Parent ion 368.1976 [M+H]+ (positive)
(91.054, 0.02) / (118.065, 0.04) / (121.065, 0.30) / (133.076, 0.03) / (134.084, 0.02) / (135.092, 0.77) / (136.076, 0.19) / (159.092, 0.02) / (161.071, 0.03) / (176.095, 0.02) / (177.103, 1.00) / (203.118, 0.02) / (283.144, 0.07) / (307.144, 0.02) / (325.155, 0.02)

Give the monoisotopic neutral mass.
367.1896
Formula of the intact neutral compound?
C21H25N3O3
Annotation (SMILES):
c1cc(NC(=O)CC(C)N)cc2c1CCN2C(=O)Cc1cccc(OC)c1
Which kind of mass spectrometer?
Bruker timsTOF Pro 2
Collision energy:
40 eV
Collision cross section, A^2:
190.9
